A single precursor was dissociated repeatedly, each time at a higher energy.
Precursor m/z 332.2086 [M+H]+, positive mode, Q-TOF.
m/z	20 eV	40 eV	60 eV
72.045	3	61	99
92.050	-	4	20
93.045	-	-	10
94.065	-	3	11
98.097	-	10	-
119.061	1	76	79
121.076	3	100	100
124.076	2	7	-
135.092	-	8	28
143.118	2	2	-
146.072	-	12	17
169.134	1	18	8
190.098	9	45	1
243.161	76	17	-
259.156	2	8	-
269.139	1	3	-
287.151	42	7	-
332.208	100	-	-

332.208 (C17H26N5O2+) is most intense at low collision energy but is overtaken by 121.076 (C7H9N2+) at high collision energy.
MS2 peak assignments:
287.151 C15H19N4O2+, 243.161 C14H19N4+, 190.098 C10H12N3O+, 169.134 C9H17N2O+, 146.072 C8H8N3+, 135.092 C8H11N2+, 121.076 C7H9N2+, 119.061 C7H7N2+
State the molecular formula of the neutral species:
C17H25N5O2
Structure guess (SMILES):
N(C)(C)C(=O)N1CCN(C(=O)c2ccnc(C3CC3)n2)C(C)(C)C1
